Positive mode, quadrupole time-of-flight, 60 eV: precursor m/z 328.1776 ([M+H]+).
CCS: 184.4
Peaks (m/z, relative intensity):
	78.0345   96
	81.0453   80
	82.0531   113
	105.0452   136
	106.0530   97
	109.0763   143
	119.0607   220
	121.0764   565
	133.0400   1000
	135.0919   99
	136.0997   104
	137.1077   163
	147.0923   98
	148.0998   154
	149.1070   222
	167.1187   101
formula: C17H21N5O2
rdbe: 10
smiles: CCn1ccnc1C1OCCC1CNC(=O)c1cc(C#N)[nH]c1C
